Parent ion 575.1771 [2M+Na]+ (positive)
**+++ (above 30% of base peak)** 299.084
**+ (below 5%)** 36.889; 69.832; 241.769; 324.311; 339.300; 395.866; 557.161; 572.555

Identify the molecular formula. C14H16N2O2S. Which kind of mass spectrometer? Bruker timsTOF Pro 2. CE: 40 eV. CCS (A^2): 226.1.
